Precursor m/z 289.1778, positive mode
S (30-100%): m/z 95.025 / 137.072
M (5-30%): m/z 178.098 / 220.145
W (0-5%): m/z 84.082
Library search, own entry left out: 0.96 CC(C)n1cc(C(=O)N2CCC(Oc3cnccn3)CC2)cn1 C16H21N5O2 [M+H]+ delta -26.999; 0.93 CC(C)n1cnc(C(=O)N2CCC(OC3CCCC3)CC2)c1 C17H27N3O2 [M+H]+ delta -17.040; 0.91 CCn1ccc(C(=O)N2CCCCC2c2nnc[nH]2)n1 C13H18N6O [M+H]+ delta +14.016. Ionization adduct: [M+H]+. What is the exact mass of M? 288.1699. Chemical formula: C14H20N6O. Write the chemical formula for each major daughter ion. 220.145 C12H18N3O+; 137.072 C7H9N2O+; 95.025 C4H3N2O+. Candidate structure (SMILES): CC(C)n1ccc(C(=O)N2CCCC(n3cncn3)C2)n1. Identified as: 1-[1-(propan-2-yl)-1H-pyrazole-3-carbonyl]-3-(1H-1,2,4-triazol-1-yl)piperidine. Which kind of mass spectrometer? Bruker timsTOF Pro 2. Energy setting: 40 eV. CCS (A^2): 169.4.
